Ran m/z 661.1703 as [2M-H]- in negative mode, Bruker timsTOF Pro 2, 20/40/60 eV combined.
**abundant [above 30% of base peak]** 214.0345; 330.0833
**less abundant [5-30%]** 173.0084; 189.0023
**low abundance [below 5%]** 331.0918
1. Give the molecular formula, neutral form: C14H18FNO5S
2. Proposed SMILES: Cc1ccc(S(=O)(=O)N2CC(C)(C)OCC2C(=O)O)cc1F
